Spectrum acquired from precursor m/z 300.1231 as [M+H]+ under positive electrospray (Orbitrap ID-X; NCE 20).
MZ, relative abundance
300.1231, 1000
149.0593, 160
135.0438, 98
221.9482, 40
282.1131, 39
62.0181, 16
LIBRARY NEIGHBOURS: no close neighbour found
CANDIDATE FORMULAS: C8H19FN5O4P (-0.2 ppm), C17H17NO4 (+0.2 ppm), C15H19F2NOS (+0.9 ppm), C10H23ClN3O3P (-2.4 ppm), C14H18FNO5 (-3.6 ppm); 17 CHNOPSFCl formulas within 5 ppm
FORMULA: C17H17NO4
FRAGMENTS: 282.1131 C17H16NO3+, 149.0593 C9H9O2+, 135.0438 C8H7O2+
NEUTRAL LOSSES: H2O (water) to 282.1131
GROUPS: carboxylic acid; amide; benzene ring
SMILES: CCOc1ccc(C(=O)NCc2cccc(C(=O)O)c2)cc1
